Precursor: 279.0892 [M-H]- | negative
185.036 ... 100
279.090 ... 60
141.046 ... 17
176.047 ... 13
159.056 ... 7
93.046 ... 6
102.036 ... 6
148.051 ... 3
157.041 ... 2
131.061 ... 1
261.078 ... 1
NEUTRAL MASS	280.0960
FORMULA	C15H12N4O2
FRAGMENTS	185.036 C10H5N2O2-; 176.047 C8H6N3O2-; 141.046 C9H5N2-
SMILES	N#Cc1ccc(C(=O)NCC(=O)Nc2cccnc2)cc1
NAME	2-[(4-cyanophenyl)formamido]-N-(pyridin-3-yl)acetamide
INSTRUMENT	Bruker timsTOF Pro 2
COLLISION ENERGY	20 eV
CCS	166.1
